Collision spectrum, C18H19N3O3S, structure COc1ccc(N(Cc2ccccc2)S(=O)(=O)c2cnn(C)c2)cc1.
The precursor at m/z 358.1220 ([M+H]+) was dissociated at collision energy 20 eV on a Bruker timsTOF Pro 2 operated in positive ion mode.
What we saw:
Large [over 30%]: 212.108 [C14H14NO+], 358.123 [C18H20N3O3S+] | Medium [5 to 30%]: 147.023, 267.068 [C11H13N3O3S+]
